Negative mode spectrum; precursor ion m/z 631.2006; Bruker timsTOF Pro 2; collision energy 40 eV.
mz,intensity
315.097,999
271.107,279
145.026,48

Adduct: [2M-H]-
Formula: C14H15F3N2O3
